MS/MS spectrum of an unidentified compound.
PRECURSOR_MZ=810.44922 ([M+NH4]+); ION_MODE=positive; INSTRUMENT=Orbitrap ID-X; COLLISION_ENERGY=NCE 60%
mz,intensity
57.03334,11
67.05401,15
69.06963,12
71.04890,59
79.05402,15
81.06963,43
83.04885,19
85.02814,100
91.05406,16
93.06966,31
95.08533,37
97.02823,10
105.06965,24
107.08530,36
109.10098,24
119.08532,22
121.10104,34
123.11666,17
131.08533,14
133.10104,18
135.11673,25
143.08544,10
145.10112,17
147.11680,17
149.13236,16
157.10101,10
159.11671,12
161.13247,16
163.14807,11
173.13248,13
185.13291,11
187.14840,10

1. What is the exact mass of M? 792.4144
2. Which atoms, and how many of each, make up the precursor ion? C38H68NO17+
3. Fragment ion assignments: 85.02814 C4H5O2+, 81.06963 C6H9+, 71.04890 C4H7O+
4. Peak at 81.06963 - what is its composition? C6H9+
5. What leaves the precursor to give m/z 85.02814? C34H63NO15
6. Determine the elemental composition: C38H64O17
7. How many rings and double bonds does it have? 7
8. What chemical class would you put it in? Prenol lipids / Terpene glycosides
9. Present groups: alcohol, glycoside
10. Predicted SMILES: OC1C(OC2C(CO)OC(OC3CCC4(C)C5CCC(C)(C(CO)OC6OC(CO)C(O)C(O)C6O)CC5=CCC4C3(C)C)C(O)C2O)OC(C)C(O)C1O
